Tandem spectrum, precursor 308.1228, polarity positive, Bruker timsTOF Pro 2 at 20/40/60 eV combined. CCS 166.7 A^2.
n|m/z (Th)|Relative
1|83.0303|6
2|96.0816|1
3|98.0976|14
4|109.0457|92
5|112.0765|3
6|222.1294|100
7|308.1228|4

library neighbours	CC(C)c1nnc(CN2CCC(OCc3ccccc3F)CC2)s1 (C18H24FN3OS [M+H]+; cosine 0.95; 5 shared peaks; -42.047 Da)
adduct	[M+H]+
neutral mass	307.1155
formula	C15H18FN3OS
fragments	222.1294 C13H17FNO+; 112.0765 C6H10NO+; 109.0457 C7H6F+; 98.0976 C6H12N+
groups	tertiary amine, benzene ring, piperidine, aryl fluoride
smiles	Fc1ccccc1COC1CCN(Cc2nncs2)CC1
